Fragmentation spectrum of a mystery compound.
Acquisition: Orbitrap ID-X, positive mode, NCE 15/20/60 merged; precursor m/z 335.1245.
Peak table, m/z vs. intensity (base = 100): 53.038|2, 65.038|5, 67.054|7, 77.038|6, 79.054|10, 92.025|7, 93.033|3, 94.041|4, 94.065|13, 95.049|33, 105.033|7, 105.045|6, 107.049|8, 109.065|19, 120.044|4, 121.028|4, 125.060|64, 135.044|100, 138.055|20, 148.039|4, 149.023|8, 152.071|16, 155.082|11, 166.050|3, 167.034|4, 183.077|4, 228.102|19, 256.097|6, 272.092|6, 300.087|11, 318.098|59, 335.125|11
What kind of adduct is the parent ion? [M+H]+
What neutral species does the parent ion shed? H3N (ammonia) to 318.098
MolecularFormula: C16H18N2O6
What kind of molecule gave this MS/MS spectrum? Amino acids, peptides, and analogues
2D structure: C(=O)(NC1CC(N)(C(=O)O)C2C(C(=O)O)C12)c1cccc(OC)c1
Putative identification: (1S,2S,4S,5R,6S)-2-amino-4-((3-methoxybenzene-1-carbonyl)amino)bicyclo(3.1.0)hexane-2,6-dicarboxylic acid
